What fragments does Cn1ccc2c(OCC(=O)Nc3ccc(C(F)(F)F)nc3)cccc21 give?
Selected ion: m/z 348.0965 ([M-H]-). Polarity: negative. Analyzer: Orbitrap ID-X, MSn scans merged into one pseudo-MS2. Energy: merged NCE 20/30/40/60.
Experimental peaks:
65.9985(9) | 74.0036(19) "C5N-" | 94.9939(5) | 131.0376(64) "C8H5NO-" | 142.0110(25) | 146.0610(44) "C9H8NO-" | 161.0332(6) "C6H4F3N2-" | 162.0171(100) | 181.0219(5) "C8H3F2N2O-" | 201.0278(6) "C8H4F3N2O-" | 269.0770(7) | 273.0520(7) | 274.0598(23) | 275.0675(28) | 290.0912(18) "C15H11F3N3-" | 348.0962(23) "C17H13F3N3O2-"
